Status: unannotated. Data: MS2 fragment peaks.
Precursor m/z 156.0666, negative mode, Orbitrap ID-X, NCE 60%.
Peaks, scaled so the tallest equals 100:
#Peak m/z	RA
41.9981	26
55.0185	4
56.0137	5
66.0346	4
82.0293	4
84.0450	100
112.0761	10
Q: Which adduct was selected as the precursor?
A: [M-H]-
Q: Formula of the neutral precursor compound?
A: C7H11NO3
Q: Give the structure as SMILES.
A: CNC(=O)C1(C(=O)O)CCC1
